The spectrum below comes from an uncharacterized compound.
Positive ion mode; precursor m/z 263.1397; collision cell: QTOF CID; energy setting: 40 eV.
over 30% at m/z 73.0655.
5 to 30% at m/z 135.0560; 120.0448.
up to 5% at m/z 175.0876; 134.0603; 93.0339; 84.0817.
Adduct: [M+H]+
Neutral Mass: 262.1317
Precursor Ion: C14H19N2O3+
Fragments: 135.0560 C7H7N2O+; 93.0339 C6H5O+; 73.0655 C4H9O+
Formula: C14H18N2O3
Rdbe: 7
Groups: methoxy, benzene ring
Smiles: CCOc1cccc(-c2noc(C(C)(C)OC)n2)c1
Name: 3-(3-ethoxyphenyl)-5-(2-methoxypropan-2-yl)-1,2,4-oxadiazole
